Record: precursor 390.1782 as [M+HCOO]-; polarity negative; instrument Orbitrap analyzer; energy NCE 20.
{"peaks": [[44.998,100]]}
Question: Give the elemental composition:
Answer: C17H23N5O3
Question: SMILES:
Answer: CCCOc1nccnc1N1CCC(NC(=O)NCc2ccco2)C1
Question: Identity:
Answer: 1-[(FURAN-2-YL)METHYL]-3-[1-(3-PROPOXYPYRAZIN-2-YL)PYRROLIDIN-3-YL]UREA
